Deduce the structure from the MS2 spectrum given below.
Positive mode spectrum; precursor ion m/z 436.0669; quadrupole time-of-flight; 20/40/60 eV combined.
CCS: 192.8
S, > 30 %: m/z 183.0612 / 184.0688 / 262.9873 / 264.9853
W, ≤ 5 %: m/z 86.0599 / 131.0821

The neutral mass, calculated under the [M+H]+ assumption, is 436.0669 - 1.0073 = 435.0596 Da.
Allowing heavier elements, C19H19BrFN3O3 fits at +0.6 ppm (RDBE 11).
Assigned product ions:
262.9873 C13H9BrF+, loss of C6H11N3O3
184.0688 C13H9F+, loss of C6H11BrN3O3
183.0612 C13H8F+, loss of C6H12BrN3O3
86.0599 C4H8NO+, loss of C15H12BrFN2O2
Pieces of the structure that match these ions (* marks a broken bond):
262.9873 *C(c1ccccc1)c1ccc(Br)cc1F
184.0688 *c1ccc(C(*)c2ccccc2)c(F)c1
183.0612 *c1ccc(C(*)c2ccccc2)c(F)c1
86.0599 *C1CN(*)CCO1
Output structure NC(=O)C1CN(C(=O)NC(c2ccccc2)c2ccc(Br)cc2F)CCO1, formula C19H19BrFN3O3.
Stereochemistry: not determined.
